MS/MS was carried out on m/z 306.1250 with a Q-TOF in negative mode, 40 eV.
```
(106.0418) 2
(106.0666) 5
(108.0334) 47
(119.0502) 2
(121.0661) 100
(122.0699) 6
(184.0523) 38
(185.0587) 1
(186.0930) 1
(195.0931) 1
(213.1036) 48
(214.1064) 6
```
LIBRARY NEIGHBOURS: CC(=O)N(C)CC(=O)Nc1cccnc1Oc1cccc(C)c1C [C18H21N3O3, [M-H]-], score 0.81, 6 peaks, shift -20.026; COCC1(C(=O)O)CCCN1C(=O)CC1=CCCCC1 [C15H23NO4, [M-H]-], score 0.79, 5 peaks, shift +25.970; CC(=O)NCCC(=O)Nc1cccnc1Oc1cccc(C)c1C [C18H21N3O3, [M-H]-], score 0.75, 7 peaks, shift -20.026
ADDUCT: [M-H]-
FORMULA: C18H17N3O2
FRAGMENTS: 213.1036 C13H13N2O-; 184.0523 C10H6N3O-; 121.0661 C8H9O-; 108.0334 C5H4N2O-
SMILES: Cc1cccc(Oc2ncccc2NC(=O)c2ccc[nH]2)c1C
